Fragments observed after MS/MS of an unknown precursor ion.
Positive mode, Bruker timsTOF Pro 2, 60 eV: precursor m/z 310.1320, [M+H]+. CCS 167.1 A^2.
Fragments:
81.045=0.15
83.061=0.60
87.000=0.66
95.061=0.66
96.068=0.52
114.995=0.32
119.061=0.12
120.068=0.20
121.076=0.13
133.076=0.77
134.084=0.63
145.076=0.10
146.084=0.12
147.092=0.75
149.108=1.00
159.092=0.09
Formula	C15H20ClN3O2
Smiles	Cn1ccnc1C(NCc1ccc(Cl)o1)C1CCOCC1
